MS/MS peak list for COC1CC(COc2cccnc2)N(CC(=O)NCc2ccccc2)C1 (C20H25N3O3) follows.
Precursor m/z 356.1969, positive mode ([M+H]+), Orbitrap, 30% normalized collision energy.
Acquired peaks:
Product m/z: 261.160; 229.134; 224.103; 91.054; 97.065; 126.091; 133.076; 94.065
Abund: 100.0; 35.2; 33.7; 29.5; 23.2; 19.4; 17.8; 14.0
